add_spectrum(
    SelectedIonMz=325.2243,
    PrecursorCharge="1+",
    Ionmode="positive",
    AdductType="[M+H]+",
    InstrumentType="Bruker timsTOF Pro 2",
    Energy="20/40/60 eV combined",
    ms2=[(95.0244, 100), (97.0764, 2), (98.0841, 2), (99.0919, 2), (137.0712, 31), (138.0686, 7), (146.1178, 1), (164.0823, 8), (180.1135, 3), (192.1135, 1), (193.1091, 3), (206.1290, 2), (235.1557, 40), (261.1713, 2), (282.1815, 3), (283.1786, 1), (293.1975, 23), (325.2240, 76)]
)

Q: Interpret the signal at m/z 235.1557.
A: C12H19N4O+
Q: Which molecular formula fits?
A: C16H28N4O3
Q: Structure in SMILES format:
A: C1CN(C(COC)COC)CCN1C(=O)c1ccnn1C(C)C
